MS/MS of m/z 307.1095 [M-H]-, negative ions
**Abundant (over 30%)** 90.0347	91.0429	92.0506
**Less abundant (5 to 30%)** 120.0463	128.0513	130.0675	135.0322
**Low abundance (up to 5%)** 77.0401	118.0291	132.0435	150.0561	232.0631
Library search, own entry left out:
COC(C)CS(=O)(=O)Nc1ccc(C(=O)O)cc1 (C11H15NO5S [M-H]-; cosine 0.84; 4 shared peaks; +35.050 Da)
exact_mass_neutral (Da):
308.1161
Candidate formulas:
C12H22Cl2N4O (-0.9 ppm), C18H16N2O3 (+2.2 ppm), C13H22FO5P (-6.9 ppm), C11H13FN8O2 (+7.2 ppm); 44 CHNOPSFCl formulas within 10 ppm
Elemental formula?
C18H16N2O3
Fragment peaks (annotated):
135.0322 C7H5NO2-, 120.0463 C7H6NO-, 92.0506 C6H6N-, 91.0429 C6H5N-, 90.0347 C6H4N-
What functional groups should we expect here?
ester, amide, methoxy, benzene ring, indole
Structure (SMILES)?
COC(=O)c1ccccc1NC(=O)Cc1c[nH]c2ccccc12
Instrument:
Bruker timsTOF Pro 2
Energy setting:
60 eV
Collision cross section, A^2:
168.2
